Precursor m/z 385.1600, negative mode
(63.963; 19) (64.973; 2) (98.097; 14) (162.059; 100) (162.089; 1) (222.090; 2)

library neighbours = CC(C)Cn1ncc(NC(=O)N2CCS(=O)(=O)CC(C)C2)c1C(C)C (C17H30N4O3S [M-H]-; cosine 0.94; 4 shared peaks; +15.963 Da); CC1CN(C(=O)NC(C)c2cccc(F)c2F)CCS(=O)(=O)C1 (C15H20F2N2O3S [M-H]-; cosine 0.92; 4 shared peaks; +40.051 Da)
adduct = [M-H]-
neutral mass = 386.1664
candidate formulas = C21H26N2O3S (+2.2 ppm), C13H22N8O6 (+2.7 ppm), C13H31ClN6OS2 (-4.3 ppm); 99 CHNOPSFCl formulas within 10 ppm
formula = C21H26N2O3S
smiles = c1cc(CNC(=O)N2CCS(=O)(=O)CC(C)C2)cc(C)c1-c1ccccc1
instrument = Bruker timsTOF Pro 2
collision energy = 40 eV
ccs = 196.4
